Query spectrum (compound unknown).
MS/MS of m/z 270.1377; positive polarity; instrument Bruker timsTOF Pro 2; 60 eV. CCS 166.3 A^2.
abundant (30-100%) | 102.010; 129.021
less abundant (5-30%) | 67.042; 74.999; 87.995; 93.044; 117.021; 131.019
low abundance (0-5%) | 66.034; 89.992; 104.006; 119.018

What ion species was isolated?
[M+H]+
Monoisotopic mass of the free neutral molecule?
269.1295
Exercise: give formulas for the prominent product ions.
129.021 C5H6ClN2+; 117.021 C4H6ClN2+; 67.042 C4H5N+
Looking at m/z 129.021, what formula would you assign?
C5H6ClN2+
Interpret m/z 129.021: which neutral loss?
C8H15NO
Q: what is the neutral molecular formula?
C13H20ClN3O
IHD?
5
Substructures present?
amide, pyrazole, aryl chloride
Tentative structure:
Cc1c(Cl)cnn1CC(=O)NC1CCCCC1C
